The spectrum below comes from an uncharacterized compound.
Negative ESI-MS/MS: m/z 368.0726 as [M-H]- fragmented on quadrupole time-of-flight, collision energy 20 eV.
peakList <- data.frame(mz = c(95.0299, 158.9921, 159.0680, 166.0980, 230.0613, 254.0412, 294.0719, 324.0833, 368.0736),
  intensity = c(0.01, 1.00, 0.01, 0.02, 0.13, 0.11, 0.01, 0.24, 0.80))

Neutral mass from [M-H]-: 368.0726 + 1.0073 = 369.0799 Da.
Mass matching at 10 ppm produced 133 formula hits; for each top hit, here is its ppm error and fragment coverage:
C14H22F2NO2PS2 +0.3 ppm, 100%
C14H14F2N5O3P -1.0 ppm, 100%
C15H16FN3O5S +1.1 ppm, 100%
C12H17F2N3O6S -2.0 ppm, 100%
C11H15N9O2S2 +2.3 ppm, 100%
Tie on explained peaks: C15H16FN3O5S vs C11H15N9O2S2. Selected C15H16FN3O5S at +1.1 ppm, RDBE 9.
How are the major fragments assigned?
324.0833 C14H15FN3O3S-, loss of carbon dioxide (CO2)
254.0412 C10H9FN3O2S-, loss of C5H6O3
158.9921 C6H4FO2S-, loss of C9H11N3O3
Candidate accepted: Cc1c(NS(=O)(=O)c2cc(F)cc(C(=O)O)c2)cnn1C1CCOC1, C15H16FN3O5S.
